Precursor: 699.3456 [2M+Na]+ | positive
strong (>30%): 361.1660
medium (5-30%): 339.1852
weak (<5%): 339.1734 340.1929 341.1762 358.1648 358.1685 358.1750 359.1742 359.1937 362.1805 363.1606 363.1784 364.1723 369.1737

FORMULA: C16H26N4O2S
INSTRUMENT: Bruker timsTOF Pro 2
COLLISION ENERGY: stepped 20/40/60 eV
CCS: 248.6
